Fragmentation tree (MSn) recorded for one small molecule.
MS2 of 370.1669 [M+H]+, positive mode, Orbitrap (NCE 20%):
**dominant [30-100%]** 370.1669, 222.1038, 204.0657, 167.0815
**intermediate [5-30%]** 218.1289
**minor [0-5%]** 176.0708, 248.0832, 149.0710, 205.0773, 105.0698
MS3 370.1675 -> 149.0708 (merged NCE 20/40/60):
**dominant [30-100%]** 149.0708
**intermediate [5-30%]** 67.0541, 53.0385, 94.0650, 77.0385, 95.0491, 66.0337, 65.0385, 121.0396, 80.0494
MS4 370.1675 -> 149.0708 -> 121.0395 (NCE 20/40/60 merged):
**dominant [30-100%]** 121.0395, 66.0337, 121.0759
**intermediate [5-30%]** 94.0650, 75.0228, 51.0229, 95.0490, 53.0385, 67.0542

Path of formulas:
C19H21FN5O2+ -(C11H12FN3O)-> C8H9N2O+ -(C2H4)-> C6H5N2O+
Formula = C19H20FN5O2
Smiles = O=C(c1n[nH]c2c1CCCC2)N1CCC(Nc2nc3c(F)cccc3o2)C1
